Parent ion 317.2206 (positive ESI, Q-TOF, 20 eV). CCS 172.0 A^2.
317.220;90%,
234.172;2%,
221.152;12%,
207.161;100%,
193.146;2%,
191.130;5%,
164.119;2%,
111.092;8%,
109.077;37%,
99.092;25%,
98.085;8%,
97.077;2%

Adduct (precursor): [M+H]+. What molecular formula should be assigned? C15H24N8. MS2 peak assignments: 207.161 C11H19N4+, 109.077 C6H9N2+, 99.092 C5H11N2+. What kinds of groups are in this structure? tertiary amine, piperazine, imidazole. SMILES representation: C1(n2nnnc2CN2CCN(Cc3nccn3CC)CC2)CC1.
